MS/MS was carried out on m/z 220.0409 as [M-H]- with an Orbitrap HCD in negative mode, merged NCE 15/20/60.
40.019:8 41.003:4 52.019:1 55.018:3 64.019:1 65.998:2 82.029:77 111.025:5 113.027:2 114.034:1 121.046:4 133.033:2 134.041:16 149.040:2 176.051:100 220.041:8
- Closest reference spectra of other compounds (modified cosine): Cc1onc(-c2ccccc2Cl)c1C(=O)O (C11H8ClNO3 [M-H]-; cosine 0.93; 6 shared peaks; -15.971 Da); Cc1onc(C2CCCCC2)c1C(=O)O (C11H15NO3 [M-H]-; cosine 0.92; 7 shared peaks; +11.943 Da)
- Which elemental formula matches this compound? C11H8FNO3
- Formula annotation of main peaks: 176.051 C10H7FNO-; 134.041 C8H5FN-; 82.029 C4H4NO-
- Identify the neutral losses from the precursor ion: CO2 (carbon dioxide) to 176.051
- Resolved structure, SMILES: Cc1onc(-c2ccc(F)cc2)c1C(=O)O
